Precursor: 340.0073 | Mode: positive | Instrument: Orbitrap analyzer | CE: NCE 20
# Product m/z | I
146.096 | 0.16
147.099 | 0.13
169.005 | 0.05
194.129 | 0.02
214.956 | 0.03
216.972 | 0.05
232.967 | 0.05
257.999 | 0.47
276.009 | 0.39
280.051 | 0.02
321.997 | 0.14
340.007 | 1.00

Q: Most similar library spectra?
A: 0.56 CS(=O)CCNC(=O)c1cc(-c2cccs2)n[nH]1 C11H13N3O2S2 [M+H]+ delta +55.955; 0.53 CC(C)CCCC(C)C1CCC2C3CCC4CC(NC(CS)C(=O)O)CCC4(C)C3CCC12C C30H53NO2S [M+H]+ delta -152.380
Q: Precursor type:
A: [M+H]+
Q: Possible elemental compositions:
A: C11H14ClNO5S2 (-0.5 ppm), C11H5F4NO7 (-0.6 ppm), C10H6N5O7P (-1.4 ppm), C10HClF3N9 (+1.4 ppm); 52 CHNOPSFCl formulas within 5 ppm
Q: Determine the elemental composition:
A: C11H14ClNO5S2
Q: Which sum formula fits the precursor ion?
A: C11H15ClNO5S2+
Q: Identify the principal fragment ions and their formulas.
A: 321.997 C11H13ClNO4S2+; 276.009 C10H11ClNO4S+; 257.999 C10H9ClNO3S+; 216.972 C8H6ClO3S+; 169.005 C8H6ClO2+
Q: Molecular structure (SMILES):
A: c1(Cl)cc(C(=O)O)c(C)c(S(=O)(=O)NCC[S+](C)[O-])c1
